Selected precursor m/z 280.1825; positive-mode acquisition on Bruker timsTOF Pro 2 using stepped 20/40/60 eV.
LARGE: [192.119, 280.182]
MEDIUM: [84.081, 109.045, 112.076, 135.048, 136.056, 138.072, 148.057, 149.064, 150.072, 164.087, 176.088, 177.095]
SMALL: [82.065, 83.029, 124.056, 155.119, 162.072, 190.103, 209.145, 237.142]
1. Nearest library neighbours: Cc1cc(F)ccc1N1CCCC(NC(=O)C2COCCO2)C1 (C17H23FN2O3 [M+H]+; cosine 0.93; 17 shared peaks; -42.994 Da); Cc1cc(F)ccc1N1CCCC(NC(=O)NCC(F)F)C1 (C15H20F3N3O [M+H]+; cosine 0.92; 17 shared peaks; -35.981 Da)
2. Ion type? [M+H]+
3. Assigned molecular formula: C15H22FN3O
4. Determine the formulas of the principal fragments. 192.119 C12H15FN+, 136.056 C8H7FN+, 109.045 C7H6F+
5. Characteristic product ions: 109.045 = fluorobenzyl; 84.081 = tetrahydropyridinium (piperidine type)
6. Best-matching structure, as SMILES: O=C(NC1CCCN(c2ccc(F)cc2C)C1)C(C)N
